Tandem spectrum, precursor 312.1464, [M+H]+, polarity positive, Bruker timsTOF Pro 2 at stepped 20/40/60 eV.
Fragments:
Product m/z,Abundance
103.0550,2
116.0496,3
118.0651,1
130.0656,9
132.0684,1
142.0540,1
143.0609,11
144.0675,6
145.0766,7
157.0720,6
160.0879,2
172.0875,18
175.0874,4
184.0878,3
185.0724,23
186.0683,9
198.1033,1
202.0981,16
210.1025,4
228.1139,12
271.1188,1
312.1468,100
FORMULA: C16H17N5O2
SMILES: Cc1nnc(C2CC(O)CN2c2ncnc3c(C)cccc23)o1
